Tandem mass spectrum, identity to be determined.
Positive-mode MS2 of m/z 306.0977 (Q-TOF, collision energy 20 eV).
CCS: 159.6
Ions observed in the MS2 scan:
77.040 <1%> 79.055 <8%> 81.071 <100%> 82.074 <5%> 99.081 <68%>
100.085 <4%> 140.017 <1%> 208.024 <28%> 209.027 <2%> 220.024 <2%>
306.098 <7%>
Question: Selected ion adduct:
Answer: [M+H]+
Question: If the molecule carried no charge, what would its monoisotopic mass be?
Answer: 305.0897
Question: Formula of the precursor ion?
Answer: C13H18F2NO3S+
Question: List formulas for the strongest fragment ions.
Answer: 208.024 C7H8F2NO2S+; 99.081 C6H11O+; 81.071 C6H9+
Question: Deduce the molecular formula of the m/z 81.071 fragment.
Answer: C6H9+
Question: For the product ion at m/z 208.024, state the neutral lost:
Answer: C6H10O
Question: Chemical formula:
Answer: C13H17F2NO3S
Question: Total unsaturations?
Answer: 5
Question: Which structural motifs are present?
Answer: aniline nitrogen, benzene ring
Question: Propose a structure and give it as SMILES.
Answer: O=S(=O)(c1ccccc1NC1CCCOCC1)C(F)F
